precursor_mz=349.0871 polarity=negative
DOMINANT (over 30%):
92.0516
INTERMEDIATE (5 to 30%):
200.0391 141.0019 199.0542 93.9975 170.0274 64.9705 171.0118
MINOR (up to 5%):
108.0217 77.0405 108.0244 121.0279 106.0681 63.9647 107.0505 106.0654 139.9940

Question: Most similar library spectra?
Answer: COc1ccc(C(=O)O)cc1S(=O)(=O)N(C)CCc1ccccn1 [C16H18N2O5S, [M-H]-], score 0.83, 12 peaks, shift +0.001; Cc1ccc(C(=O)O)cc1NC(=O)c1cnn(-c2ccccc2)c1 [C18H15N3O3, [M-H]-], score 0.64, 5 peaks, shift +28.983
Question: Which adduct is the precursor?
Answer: [M-H]-
Question: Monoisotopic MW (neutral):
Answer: 350.0936
Question: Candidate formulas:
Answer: C16H18N2O5S (+2.1 ppm), C15H21F2O3PS (+7.6 ppm), C10H23O11P (-9.8 ppm); 113 CHNOPSFCl formulas within 10 ppm
Question: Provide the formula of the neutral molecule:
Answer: C16H18N2O5S
Question: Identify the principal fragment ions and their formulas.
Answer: 200.0391 C8H10NO3S-, 199.0542 C8H11N2O2S-, 171.0118 C7H7O3S-, 170.0274 C7H8NO2S-, 141.0019 C6H5O2S-, 93.9975 CH4NO2S-, 92.0516 C6H6N-, 64.9705 HO2S-
Question: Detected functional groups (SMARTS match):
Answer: carboxylic acid; methoxy; sulfonamide; benzene ring; pyridine
Question: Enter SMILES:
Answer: COc1ccc(C(=O)O)cc1S(=O)(=O)N(C)CCc1cccnc1
Question: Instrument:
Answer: Bruker timsTOF Pro 2
Question: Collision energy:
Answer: 40 eV
Question: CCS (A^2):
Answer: 178.6
